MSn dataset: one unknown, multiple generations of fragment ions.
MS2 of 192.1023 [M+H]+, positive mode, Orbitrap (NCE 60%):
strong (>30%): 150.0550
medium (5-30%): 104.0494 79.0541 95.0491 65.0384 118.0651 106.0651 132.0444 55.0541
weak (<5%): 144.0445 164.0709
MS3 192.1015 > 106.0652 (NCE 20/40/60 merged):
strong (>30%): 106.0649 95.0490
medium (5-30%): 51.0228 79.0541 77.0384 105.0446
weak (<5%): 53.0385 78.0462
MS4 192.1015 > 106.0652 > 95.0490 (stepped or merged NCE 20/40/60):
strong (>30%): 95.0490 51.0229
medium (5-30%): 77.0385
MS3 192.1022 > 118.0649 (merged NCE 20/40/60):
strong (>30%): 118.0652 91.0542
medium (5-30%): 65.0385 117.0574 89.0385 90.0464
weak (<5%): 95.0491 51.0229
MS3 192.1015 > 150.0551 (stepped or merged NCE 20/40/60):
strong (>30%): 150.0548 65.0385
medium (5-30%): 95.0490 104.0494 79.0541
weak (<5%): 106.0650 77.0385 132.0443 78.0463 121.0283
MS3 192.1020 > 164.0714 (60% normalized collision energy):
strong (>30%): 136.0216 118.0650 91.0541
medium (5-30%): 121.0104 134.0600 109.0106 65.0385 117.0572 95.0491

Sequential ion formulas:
C11H14NO2+ -(C4H6O2)-> C7H8N+
C11H14NO2+ -(C3H6O2)-> C8H8N+
C11H14NO2+ -(C3H6)-> C8H8NO2+
C11H14NO2+ -(C2H4)-> C9H10NO2+
FORMULA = C11H13NO2
SMILES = O=C(O)c1cccc(N2CCCC2)c1
